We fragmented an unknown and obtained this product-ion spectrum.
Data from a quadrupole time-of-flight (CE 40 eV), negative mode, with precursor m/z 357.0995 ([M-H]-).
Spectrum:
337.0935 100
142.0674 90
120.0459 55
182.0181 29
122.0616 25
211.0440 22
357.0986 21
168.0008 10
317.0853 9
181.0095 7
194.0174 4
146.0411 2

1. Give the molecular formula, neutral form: C17H18ClF3N2O
2. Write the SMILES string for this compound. O=C(NCCc1c[nH]c2cc(F)c(Cl)cc12)C1CCCC(F)(F)C1
